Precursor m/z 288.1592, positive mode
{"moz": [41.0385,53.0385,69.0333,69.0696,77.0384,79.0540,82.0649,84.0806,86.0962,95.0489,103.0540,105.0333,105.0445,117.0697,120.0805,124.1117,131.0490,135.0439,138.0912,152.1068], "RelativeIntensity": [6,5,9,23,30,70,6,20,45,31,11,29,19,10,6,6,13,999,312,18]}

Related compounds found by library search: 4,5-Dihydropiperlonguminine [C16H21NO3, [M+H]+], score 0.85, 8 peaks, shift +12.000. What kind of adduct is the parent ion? [M+H]+. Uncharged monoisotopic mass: 287.1521. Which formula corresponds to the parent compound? C17H21NO3. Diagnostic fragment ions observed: 135.0439 = methylenedioxybenzyl or methoxybenzoyl; 84.0806 = tetrahydropyridinium (piperidine type); 77.0384 = phenyl. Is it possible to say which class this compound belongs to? Benzodioxoles. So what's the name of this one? Piperanine. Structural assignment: O=C(C=CCCc1ccc2c(c1)OCO2)N1CCCCC1. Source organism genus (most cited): Piper. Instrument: Orbitrap ID-X. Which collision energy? NCE 60%.
